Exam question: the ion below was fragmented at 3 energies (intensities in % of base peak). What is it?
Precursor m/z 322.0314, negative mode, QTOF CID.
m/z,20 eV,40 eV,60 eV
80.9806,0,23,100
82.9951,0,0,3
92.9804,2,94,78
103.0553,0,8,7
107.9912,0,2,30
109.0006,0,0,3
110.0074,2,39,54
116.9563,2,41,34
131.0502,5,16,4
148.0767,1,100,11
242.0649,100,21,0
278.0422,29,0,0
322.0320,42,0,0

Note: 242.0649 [C14H12NOS-] is the top peak at low CE, replaced by 80.9806 [C4HS-] once the energy is high.
{"adduct": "[M-H]-", "formula": "C15H14ClNO3S", "smiles": "Clc1ccc(CNC(=O)CCc2ccccc2C(=O)O)s1"}
